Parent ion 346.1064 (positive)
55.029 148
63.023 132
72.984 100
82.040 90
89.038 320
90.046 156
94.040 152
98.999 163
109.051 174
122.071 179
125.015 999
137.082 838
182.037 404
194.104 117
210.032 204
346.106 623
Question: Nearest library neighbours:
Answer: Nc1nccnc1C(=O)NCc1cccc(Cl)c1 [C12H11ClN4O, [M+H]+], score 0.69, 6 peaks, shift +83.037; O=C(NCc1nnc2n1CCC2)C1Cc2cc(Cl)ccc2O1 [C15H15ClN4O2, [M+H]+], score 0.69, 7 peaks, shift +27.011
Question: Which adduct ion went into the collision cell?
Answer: [M+H]+
Question: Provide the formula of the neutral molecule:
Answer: C16H16ClN5O2
Question: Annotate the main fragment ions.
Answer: 182.037 C9H9ClNO+; 137.082 C6H9N4+; 125.015 C7H6Cl+
Question: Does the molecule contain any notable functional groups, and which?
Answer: amide; benzene ring; pyrazole; aryl chloride
Question: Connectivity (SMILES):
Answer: C(=O)(Cc1ccccc1Cl)NCc1nc(-c2cnn(CC)c2)no1
Question: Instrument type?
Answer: Orbitrap ID-X, MSn scans merged into one pseudo-MS2
Question: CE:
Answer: NCE 20/40/45/60 merged
